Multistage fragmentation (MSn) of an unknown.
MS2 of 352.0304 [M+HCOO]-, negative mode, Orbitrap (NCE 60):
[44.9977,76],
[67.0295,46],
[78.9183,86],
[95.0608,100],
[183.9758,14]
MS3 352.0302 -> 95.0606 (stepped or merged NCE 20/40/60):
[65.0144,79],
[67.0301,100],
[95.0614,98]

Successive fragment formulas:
C14H15BrN3O3- -(C9H8BrNO3)-> C5H7N2-
- Which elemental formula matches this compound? C13H14BrN3O
- Elucidated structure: c1c(NC(=O)c2cnn(CC)c2)ccc(Br)c1C
- Identify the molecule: N-(4-bromo-3-methylphenyl)-1-ethyl-1H-pyrazole-4-carboxamide
